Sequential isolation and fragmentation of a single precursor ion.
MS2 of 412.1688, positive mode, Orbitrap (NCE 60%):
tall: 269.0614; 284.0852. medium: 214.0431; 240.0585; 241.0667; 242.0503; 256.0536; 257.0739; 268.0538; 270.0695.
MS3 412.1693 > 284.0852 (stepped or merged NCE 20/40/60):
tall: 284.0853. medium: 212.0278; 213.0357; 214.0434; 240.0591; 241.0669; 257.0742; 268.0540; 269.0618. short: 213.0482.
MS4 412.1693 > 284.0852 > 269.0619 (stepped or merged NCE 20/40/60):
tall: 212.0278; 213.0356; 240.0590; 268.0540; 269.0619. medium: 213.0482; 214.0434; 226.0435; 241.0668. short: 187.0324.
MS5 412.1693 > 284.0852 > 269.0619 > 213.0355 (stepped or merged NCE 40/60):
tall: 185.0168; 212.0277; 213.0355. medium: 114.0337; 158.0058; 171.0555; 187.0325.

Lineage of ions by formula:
C22H26N3O3S+ -(C7H12O2)-> C15H14N3OS+ -(CH3)-> C14H11N3OS+ -(C3H4O)-> C11H7N3S+
Name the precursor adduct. [M+H]+
Write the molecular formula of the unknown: C22H25N3O3S
Resolved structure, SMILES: c1sc2ncnc(N3CCOCC4(CCOCC4)C3)c2c1-c1ccc(OC)cc1
